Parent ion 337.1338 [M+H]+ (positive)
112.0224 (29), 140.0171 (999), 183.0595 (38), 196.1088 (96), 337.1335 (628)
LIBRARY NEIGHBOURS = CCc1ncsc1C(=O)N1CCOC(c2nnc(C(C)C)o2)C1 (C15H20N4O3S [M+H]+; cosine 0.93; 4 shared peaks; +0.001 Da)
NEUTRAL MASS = 336.1256
FORMULA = C15H20N4O3S
FRAGMENTS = 196.1088 C9H14N3O2+; 183.0595 C8H11N2OS+; 140.0171 C6H6NOS+
GROUPS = amide, morpholine, thiazole
SMILES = Cc1nc(C)c(C(=O)N2CCOC(c3nnc(C(C)C)o3)C2)s1
INSTRUMENT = Bruker timsTOF Pro 2
COLLISION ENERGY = 20 eV
CCS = 180.0
